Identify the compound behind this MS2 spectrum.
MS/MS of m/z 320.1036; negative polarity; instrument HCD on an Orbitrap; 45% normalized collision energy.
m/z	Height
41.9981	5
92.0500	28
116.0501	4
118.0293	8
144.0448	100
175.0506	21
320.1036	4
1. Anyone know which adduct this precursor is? [M-H]-
2. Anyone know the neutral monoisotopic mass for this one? 321.1113
3. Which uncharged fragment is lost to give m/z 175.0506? C9H7NO
4. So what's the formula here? C18H15N3O3
5. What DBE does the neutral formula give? 13
6. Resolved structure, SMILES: CNC(=O)c1cccc(NC(=O)c2cc3ccccc3[nH]c2=O)c1
